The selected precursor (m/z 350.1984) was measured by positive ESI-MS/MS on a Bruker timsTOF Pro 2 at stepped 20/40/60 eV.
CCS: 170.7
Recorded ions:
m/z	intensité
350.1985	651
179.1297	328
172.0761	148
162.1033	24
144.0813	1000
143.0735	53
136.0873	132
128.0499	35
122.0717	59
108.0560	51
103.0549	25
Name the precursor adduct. [M+H]+. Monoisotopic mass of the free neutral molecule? 349.1903. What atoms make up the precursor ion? C20H24N5O+. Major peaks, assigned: 179.1297 C9H15N4+; 172.0761 C11H10NO+; 144.0813 C10H10N+. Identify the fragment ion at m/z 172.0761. C11H10NO+. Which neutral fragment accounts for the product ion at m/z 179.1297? C11H9NO. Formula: C20H23N5O. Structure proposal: Cn1cc(CC(=O)N2CCCN(c3cccnn3)CC2)c2ccccc21.
